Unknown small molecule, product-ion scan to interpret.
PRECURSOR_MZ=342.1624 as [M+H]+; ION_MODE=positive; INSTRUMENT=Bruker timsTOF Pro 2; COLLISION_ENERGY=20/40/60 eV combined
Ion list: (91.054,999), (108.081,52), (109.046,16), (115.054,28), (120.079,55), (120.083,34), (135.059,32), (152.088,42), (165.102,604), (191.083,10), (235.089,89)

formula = C19H20FN3O2
smiles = c1ccc(F)cc1C1CC1NC(=O)NCC(=O)NCc1ccccc1
